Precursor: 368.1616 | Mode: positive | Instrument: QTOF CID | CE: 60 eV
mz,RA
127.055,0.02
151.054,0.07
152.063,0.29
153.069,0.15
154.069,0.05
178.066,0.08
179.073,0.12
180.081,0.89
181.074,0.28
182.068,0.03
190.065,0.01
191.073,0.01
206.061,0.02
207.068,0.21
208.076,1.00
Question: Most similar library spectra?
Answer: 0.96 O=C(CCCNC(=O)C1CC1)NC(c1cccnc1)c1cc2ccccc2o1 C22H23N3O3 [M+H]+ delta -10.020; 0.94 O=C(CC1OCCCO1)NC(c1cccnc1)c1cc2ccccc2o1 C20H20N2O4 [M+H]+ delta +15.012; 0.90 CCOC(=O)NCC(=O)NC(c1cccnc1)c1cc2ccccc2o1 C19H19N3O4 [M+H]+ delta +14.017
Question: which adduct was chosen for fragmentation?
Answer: [M+H]+
Question: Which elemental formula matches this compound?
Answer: C20H21N3O4
Question: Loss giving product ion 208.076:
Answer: C6H12N2O3
Question: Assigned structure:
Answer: C(OC)C(=O)N(C)CC(=O)NC(c1cccnc1)c1cc2ccccc2o1
